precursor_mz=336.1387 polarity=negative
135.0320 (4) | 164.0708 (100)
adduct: [M-H]-
formula: C16H23N3O3S
fragments: 135.0320 C7H5NO2-
smiles: CCOC(=O)c1ccc(NC(=S)NCCN2CCOCC2)cc1
instrument: Orbitrap ID-X
collision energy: NCE 30%
